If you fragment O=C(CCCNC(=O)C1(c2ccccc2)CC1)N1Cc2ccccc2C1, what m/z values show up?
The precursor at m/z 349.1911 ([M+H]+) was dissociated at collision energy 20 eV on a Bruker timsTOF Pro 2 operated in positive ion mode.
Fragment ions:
m/z: 87.0437 Int.: 3
m/z: 112.0760 Int.: 2 = C6H10NO+
m/z: 117.0702 Int.: 38 = C9H9+
m/z: 120.0811 Int.: 9 = C8H10N+
m/z: 145.0653 Int.: 74 = C10H9O+
m/z: 187.1236 Int.: 26 = C12H15N2+
m/z: 188.1074 Int.: 47 = C12H14NO+
m/z: 230.1179 Int.: 17 = C14H16NO2+
m/z: 349.1917 Int.: 100 = C22H25N2O2+
CCS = 191.9
